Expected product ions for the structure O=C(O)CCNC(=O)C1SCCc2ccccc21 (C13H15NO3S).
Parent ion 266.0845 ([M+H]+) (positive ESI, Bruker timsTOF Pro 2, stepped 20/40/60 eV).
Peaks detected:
Product m/z | I | ion
--- | --- | ---
149.0433 | 100 | C9H9S+
115.0550 | 50 | C9H7+
116.0624 | 16 | C9H8+
134.0195 | 7 | C8H6S+
248.0746 | 6 | C13H14NO2S+
90.0555 | 4 | C3H8NO2+
178.0698 | 4 | C10H12NS+
206.0642 | 4 | C11H12NOS+
266.0850 | 3 | C13H16NO3S+
91.0550 | 2 | C7H7+
